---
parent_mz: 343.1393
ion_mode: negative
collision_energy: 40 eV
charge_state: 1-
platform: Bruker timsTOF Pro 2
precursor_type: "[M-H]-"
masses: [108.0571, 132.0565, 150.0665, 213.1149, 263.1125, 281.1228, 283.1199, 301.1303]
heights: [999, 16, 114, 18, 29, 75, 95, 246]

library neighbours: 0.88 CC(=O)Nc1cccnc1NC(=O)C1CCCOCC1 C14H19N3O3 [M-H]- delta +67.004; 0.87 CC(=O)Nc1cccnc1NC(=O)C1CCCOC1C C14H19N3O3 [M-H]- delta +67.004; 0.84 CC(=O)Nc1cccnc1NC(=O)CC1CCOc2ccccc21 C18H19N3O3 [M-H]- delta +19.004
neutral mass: 344.1460
candidate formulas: C15H19F3N4O2 (+1.6 ppm), C12H20F4N4O3 (-1.7 ppm), C10H17F5N8 (-8.9 ppm); 64 CHNOPSFCl formulas within 10 ppm
formula: C15H19F3N4O2
precursor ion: C15H18F3N4O2-
fragments: 301.1303 C13H16F3N4O-, 283.1199 C15H15N4O2-, 150.0665 C7H8N3O-, 108.0571 C5H6N3-
smiles: CC(=O)Nc1cccnc1NC(=O)C1CCN(CC(F)(F)F)CC1
